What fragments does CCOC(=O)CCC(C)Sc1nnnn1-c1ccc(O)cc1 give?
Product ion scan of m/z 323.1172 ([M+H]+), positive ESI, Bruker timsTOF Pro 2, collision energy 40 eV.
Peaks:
intense, >30%: 101.0602 [C5H9O2+], 83.0495 [C5H7O+]
moderate, 5-30%: 167.0283, 134.0477, 129.0916 [C7H13O2+], 109.0526
faint, <5%: 115.0216 [C5H7OS+], 108.0457, 87.0808 [C5H11O+]
